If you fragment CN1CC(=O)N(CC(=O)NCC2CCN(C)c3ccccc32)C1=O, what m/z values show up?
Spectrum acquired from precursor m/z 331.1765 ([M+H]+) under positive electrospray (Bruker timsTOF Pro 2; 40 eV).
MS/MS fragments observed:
{mz[91.055]=47 <C7H7+>|mz[99.056]=43 <C4H7N2O+>|mz[117.058]=52 <C8H7N+>|mz[118.066]=283 <C8H8N+>|mz[120.082]=50 <C8H10N+>|mz[130.066]=104 <C9H8N+>|mz[131.073]=160 <C9H9N+>|mz[132.081]=448 <C9H10N+>|mz[144.081]=210 <C10H10N+>|mz[145.089]=254 <C10H11N+>|mz[158.097]=63 <C11H12N+>|mz[160.113]=1000 <C11H14N+>}
Ion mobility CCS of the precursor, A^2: 171.4
